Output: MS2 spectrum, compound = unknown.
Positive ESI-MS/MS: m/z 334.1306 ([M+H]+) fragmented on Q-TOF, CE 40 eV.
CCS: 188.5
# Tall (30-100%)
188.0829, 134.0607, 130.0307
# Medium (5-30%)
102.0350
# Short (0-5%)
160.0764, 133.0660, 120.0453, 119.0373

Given [M+H]+, one obtains M = 334.1306 - 1.0073 = 333.1233 Da.
Accurate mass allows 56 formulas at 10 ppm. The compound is C18H15N5O2 (+2.2 ppm, 14 rings plus double bonds).
Going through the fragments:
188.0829 C10H10N3O+, loss of C8H6N2O
134.0607 C8H8NO+, loss of C10H8N4O
130.0307 C8H4NO+, loss of C10H12N4O
102.0350 C7H4N+, loss of C11H12N4O2
Structural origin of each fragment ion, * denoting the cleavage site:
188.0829 *Cc1n[nH]c(-c2ccc(OC)cc2)n1
134.0607 *CNC(=O)c1ccc(*)cc1
130.0307 *C(=O)c1ccc(C#N)cc1
102.0350 *c1ccc(C#N)cc1
The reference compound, COc1ccc(-c2nc(CNC(=O)c3ccc(C#N)cc3)n[nH]2)cc1, has the formula C18H15N5O2.
